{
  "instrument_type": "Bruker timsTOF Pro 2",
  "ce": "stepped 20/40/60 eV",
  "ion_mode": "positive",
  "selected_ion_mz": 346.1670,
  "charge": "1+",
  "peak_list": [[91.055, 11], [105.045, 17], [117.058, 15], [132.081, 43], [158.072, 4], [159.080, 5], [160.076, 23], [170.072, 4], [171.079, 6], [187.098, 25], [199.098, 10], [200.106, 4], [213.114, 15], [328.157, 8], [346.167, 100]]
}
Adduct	[M+H]+
Candidate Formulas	C14H24ClF4N3 (+0.7 ppm), C20H19N5O (+2.2 ppm), C12H20F5N5O (+2.7 ppm), C10H25FN5O5P (+5.8 ppm); 47 CHNOPSFCl formulas within 10 ppm
Formula	C20H19N5O
Diagnostic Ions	91.055 = benzyl/tropylium
Groups	lactam, benzene ring, pyridine, pyrimidine
Name	1-(2-{[6-methyl-2-(pyridin-4-yl)pyrimidin-4-yl]amino}ethyl)-2,3-dihydro-1H-indol-2-one
Smiles	Cc1cc(NCCN2C(=O)Cc3ccccc32)nc(-c2ccncc2)n1
